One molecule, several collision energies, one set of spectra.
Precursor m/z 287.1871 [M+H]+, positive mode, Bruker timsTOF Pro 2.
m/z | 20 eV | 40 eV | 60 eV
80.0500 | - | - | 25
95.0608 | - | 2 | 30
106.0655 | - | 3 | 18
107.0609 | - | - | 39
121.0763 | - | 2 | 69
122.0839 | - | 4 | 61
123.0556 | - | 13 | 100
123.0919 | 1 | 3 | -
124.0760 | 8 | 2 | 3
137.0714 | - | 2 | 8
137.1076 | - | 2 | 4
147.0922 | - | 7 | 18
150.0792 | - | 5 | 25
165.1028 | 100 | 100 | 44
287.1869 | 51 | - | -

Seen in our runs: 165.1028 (C9H13N2O+) tops the low-energy scan, 123.0556 (C6H7N2O+) tops the high-energy scan.
Interpreted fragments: 165.1028 C9H13N2O+, 150.0792 C8H10N2O+, 147.0922 C9H11N2+, 123.0556 C6H7N2O+, 122.0839 C7H10N2+, 121.0763 C7H9N2+, 107.0609 C6H7N2+, 106.0655 C7H8N+
State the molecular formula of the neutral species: C16H22N4O
Suggested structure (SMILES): CCc1cnccc1NC(=O)c1cn(C)nc1C(C)(C)C
Name: 3-tert-butyl-N-(3-ethylpyridin-4-yl)-1-methyl-1H-pyrazole-4-carboxamide
